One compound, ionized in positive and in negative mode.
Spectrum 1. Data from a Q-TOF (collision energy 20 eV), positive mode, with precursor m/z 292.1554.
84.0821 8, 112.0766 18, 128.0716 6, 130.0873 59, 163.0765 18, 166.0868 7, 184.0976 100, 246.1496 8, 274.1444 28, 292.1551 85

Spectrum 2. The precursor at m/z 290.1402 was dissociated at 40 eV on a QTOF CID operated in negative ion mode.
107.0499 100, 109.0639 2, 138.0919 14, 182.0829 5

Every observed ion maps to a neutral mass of 291.1481 from 292.1554 as [M+H]+; 291.1475 from 290.1402 as [M-H]-.
Question: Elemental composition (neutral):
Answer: C16H21NO4
Question: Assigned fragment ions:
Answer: from the [M-H]- precursor, 182.0829 C9H12NO3-; 138.0919 C8H12NO-; 107.0499 C7H7O-
Question: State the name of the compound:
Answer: 1-[3-(3-methylphenoxy)propanoyl]piperidine-3-carboxylic acid
Question: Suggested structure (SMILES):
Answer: Cc1cccc(OCCC(=O)N2CCCC(C(=O)O)C2)c1
